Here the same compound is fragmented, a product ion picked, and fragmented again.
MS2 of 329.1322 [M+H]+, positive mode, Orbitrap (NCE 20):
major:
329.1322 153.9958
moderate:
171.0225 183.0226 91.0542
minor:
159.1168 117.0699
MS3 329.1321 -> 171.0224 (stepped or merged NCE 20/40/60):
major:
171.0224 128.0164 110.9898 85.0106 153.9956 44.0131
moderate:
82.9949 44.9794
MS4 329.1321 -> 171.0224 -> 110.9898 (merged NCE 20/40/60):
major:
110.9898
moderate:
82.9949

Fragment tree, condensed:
C18H21N2O2S+ -(C12H14)-> C6H7N2O2S+ -(CH4N2O)-> C5H3OS+
1. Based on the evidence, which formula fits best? C18H20N2O2S
2. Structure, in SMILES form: NC(=O)c1csc(C(=O)N2CCCC2CCc2ccccc2)c1
